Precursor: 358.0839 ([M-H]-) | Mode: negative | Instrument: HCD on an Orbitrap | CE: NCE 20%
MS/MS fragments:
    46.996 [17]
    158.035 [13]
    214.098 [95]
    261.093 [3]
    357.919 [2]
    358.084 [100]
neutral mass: 359.0915
precursor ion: C15H15F3N3O2S-
fragments: 214.098 C12H12N3O-; 158.035 C8H4N3O-; 46.996 CH3S-
formula: C15H16F3N3O2S
rdbe: 8
groups: amide, thioether, benzene ring, trifluoromethyl
smiles: CSCC(C)(C)C(=O)Nc1ccc(-c2noc(C(F)(F)F)n2)cc1
